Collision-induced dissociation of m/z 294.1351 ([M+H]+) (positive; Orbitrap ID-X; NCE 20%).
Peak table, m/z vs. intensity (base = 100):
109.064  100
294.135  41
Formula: C16H15N5O
Fragments: 109.064 C7H9O+
Smiles: CC1=C(C(=O)Nc2cnn(-c3ncccc3C#N)c2)CCC1
